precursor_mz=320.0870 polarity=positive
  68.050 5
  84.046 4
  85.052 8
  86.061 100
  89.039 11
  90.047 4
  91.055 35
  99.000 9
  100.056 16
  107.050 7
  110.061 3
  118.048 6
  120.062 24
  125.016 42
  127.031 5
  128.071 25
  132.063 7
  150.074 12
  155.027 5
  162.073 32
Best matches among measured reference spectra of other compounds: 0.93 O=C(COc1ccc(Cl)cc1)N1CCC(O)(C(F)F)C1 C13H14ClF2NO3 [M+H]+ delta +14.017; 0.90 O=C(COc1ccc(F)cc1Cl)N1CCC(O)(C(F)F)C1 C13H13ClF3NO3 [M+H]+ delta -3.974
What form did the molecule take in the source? [M+H]+
Monoisotopic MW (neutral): 319.0787
Formula: C14H16ClF2NO3
Anyone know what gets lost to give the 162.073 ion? C7H7ClO2
Compound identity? 2-(4-chloro-2-methylphenoxy)-1-[3-(difluoromethyl)-3-hydroxypyrrolidin-1-yl]ethan-1-one
Putative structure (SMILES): Cc1cc(Cl)ccc1OCC(=O)N1CCC(O)(C(F)F)C1
MS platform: Bruker timsTOF Pro 2
CE: 60 eV
CCS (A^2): 174.1
